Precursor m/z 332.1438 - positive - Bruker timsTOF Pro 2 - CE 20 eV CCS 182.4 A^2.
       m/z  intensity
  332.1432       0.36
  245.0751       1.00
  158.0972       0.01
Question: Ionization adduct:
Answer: [M+H]+
Question: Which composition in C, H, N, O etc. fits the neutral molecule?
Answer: C17H21N3O2S
Question: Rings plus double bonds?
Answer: 9
Question: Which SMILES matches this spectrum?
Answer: Cc1cc(C)cc(-n2ccnc2SCC(=O)N2CCOCC2)c1
